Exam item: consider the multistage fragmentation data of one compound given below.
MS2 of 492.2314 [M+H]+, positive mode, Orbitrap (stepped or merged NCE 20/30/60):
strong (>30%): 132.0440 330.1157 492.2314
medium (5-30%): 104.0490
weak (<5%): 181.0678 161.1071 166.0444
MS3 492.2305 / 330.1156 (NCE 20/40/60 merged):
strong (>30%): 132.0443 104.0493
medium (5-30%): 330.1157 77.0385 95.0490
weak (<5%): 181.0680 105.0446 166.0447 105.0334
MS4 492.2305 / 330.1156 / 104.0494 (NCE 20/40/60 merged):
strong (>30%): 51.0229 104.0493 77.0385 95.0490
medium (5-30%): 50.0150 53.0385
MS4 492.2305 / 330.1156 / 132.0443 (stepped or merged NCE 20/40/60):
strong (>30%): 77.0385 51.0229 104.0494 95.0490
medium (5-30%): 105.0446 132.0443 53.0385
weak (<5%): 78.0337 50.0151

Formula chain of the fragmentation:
C28H34N3O3S+, minus C10H14N2 gives C18H20NO3S+, minus C11H14O3S gives C7H6N+
C28H34N3O3S+, minus C10H14N2 gives C18H20NO3S+, minus C10H14O2S gives C8H6NO+
{"formula": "C28H33N3O3S", "smiles": "CC(C)(C)c1ccc(S(=O)(=O)NCc2ccc(C(=O)N3CCN(c4ccccc4)CC3)cc2)cc1"}
